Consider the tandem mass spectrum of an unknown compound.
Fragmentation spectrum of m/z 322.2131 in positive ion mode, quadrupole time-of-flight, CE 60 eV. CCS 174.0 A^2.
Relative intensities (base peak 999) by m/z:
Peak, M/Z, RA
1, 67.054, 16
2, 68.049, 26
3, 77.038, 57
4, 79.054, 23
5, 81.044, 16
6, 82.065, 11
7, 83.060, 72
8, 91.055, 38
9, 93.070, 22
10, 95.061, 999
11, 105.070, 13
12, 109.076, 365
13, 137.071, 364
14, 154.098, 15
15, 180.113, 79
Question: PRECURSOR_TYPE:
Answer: [M+H]+
Question: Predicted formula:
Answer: C17H27N3O3
Question: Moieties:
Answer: amide; imidazole
Question: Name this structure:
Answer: N-{3-ethoxy-7-oxaspiro[3.5]nonan-1-yl}-3-(1-methyl-1H-imidazol-5-yl)propanamide
Question: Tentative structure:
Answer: CCOC1CC(NC(=O)CCc2cncn2C)C12CCOCC2
